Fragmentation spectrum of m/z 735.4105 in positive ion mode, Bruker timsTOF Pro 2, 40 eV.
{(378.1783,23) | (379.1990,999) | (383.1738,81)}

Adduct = [2M+Na]+
Formula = C21H28N2O3
